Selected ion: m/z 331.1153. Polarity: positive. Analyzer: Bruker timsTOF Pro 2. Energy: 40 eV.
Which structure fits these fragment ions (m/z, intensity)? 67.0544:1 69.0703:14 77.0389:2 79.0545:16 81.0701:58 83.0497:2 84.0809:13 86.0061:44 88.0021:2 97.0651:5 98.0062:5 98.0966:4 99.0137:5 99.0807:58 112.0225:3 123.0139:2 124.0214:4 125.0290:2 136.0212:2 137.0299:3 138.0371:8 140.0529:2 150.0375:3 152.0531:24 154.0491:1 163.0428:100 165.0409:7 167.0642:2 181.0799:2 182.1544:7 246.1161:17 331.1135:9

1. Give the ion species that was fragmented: [M+H]+
2. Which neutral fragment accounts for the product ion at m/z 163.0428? C8H12N2S
3. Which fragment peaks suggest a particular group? 84.0809 = tetrahydropyridinium (piperidine type)
4. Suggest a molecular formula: C14H22N2O3S2
5. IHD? 5
6. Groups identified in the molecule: sulfonamide; piperidine; thiazole
7. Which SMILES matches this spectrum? O=S(=O)(CC1CCOCC1)N1CCCCC1c1nccs1
8. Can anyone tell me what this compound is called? 1-[(oxan-4-yl)methanesulfonyl]-2-(1,3-thiazol-2-yl)piperidine
